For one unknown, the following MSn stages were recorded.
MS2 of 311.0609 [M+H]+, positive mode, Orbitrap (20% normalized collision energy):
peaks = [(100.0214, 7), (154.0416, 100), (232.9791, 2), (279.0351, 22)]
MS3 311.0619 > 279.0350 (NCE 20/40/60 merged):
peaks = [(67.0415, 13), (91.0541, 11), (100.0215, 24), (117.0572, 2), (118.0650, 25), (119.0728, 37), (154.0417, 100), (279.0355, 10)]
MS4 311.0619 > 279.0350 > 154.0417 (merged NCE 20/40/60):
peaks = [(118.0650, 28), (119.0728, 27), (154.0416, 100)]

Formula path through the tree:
C14H16ClN2O2S+ -(CH4O)-> C13H12ClN2OS+ -(C5H3NOS)-> C8H9ClN+
1. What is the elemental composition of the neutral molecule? C14H15ClN2O2S
2. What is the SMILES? COC(CNC(=O)Nc1cccs1)c1ccccc1Cl
